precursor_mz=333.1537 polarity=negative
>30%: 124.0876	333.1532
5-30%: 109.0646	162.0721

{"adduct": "[M-H]-", "neutral_mass": "334.1605", "candidate_formulas": "C17H20F2N4O (+1.4 ppm), C17H23FN4S (-5.3 ppm), C15H26O8 (-5.4 ppm), C10H23N8O3P (-6.3 ppm); 40 CHNOPSFCl formulas within 10 ppm", "formula": "C17H20F2N4O", "precursor_ion": "C17H19F2N4O-", "fragments": "162.0721 C10H9FN-; 124.0876 C6H10N3-", "smiles": "CCc1cc(NC(=O)N2CCC(c3c(F)cccc3F)C2)n(C)n1", "name": "3-(2,6-difluorophenyl)-N-(3-ethyl-1-methyl-1H-pyrazol-5-yl)pyrrolidine-1-carboxamide", "instrument": "Bruker timsTOF Pro 2", "collision_energy": "stepped 20/40/60 eV", "ccs": "187.8"}
